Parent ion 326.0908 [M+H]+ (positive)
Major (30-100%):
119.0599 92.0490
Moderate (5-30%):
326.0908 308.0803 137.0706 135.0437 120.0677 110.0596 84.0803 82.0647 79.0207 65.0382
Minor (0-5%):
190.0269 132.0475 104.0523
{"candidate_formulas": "C15H11F4N3O (-0.9 ppm), C14H16ClN3O4 (+1.8 ppm), C15H12ClN7 (-2.3 ppm), C13H16N3O5P (+2.4 ppm); 35 CHNOPSFCl formulas within 5 ppm", "formula": "C15H11F4N3O", "smiles": "O=C(Nc1ccc(F)c(C(F)(F)F)c1)c1cc(C2CC2)ncn1", "instrument": "Orbitrap ID-X", "collision_energy": "NCE 45"}
